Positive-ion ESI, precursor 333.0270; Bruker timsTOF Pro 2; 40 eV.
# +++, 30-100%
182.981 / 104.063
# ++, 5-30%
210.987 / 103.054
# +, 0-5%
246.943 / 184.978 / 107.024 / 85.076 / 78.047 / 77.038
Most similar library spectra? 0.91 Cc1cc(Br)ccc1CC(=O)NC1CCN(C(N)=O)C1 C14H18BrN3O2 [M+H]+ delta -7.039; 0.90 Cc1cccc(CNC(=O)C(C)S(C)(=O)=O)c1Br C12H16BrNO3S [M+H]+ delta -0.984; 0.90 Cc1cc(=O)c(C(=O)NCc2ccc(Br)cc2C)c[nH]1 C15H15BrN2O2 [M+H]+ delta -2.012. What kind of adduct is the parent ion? [M+H]+. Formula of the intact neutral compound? C12H17BrN2O2S. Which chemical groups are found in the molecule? primary amine; sulfonamide; benzene ring; pyrrolidine; aryl bromide. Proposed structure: Cc1cc(S(=O)(=O)N2CCC(N)C2)c(C)cc1Br. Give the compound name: (3R)-1-(4-bromo-2,5-dimethylbenzenesulfonyl)pyrrolidin-3-amine.
